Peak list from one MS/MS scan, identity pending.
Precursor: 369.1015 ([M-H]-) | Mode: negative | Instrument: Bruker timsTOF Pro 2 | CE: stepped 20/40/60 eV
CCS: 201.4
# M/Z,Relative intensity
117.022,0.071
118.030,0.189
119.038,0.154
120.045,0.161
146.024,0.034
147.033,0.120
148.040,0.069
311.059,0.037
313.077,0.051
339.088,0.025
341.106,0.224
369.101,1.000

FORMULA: C20H19ClN2O3
SMILES: O=C1COc2ccc(C(=O)NC(c3ccc(Cl)cc3)C3CCC3)cc2N1
